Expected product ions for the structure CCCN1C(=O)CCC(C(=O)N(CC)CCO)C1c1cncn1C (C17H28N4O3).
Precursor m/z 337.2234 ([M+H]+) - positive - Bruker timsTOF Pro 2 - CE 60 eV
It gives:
m/z	abundance
80.0493	191
83.0603	999
88.0757	427
92.0498	190
94.0651	359
95.0603	256
98.0603	304
107.0608	198
119.0609	316
121.0766	561
133.0769	311
135.0559	139
135.0913	170
140.1069	238
147.0562	457
161.0713	382
